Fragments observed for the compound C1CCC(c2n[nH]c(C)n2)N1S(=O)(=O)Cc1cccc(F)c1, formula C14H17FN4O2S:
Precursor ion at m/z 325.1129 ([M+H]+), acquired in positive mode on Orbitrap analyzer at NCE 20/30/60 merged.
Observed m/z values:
m/z: 70.0650; Int: 3 = C4H8N+ | m/z: 82.0522; Int: 2 | m/z: 83.0288; Int: 2 | m/z: 84.0554; Int: 3 = C3H6N3+ | m/z: 109.0446; Int: 100 = C7H6F+ | m/z: 123.0789; Int: 7 = C6H9N3+ | m/z: 134.0711; Int: 3 = C7H8N3+ | m/z: 136.0867; Int: 2 = C7H10N3+ | m/z: 151.0979; Int: 13 = C7H11N4+ | m/z: 153.1136; Int: 8 = C7H13N4+ | m/z: 178.1029; Int: 22 | m/z: 192.0933; Int: 11 | m/z: 199.0650; Int: 25 = C7H11N4OS+ | m/z: 261.1510; Int: 6 | m/z: 325.1132; Int: 13 = C14H18FN4O2S+
